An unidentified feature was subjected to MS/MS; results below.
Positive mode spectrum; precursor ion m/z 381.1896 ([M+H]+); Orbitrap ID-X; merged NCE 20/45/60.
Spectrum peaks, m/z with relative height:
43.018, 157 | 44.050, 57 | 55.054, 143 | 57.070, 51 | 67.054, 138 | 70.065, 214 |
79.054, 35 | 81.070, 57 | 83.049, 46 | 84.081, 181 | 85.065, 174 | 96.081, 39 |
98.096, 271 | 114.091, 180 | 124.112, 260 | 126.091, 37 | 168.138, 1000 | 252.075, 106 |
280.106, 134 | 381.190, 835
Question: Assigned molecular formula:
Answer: C19H23F3N4O
Question: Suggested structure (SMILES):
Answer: FC(F)(F)c1nc(NC2CCN(CC3CCCO3)CC2)c2ccccc2n1
